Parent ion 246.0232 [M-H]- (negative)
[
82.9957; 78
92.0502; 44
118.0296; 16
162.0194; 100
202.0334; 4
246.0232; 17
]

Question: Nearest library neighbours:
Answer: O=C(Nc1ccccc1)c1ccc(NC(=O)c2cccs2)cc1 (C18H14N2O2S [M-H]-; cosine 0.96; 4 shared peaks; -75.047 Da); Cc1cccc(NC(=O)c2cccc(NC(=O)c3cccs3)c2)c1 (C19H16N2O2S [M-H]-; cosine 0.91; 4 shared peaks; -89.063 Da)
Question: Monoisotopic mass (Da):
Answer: 247.0303
Question: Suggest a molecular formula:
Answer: C12H9NO3S
Question: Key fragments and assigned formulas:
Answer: 202.0334 C11H8NOS-; 162.0194 C8H4NO3-; 118.0296 C7H4NO-; 92.0502 C6H6N-; 82.9957 C4H3S-
Question: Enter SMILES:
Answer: O=C(O)c1ccc(NC(=O)c2cccs2)cc1
Question: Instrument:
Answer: Orbitrap ID-X
Question: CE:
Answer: NCE 30%
